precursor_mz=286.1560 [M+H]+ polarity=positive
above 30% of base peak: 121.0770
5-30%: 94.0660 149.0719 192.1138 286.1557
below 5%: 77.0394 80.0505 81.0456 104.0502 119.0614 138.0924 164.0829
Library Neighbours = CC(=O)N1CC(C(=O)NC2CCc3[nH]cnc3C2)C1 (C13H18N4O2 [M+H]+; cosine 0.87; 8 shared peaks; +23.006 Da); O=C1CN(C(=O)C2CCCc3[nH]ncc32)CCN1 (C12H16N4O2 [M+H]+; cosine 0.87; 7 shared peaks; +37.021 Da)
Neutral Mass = 285.1477
Formula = C16H19N3O2
Smiles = O=C(NCCOc1ccccc1)C1CCCc2[nH]ncc21
Instrument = Bruker timsTOF Pro 2
Collision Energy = stepped 20/40/60 eV
Ccs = 168.5
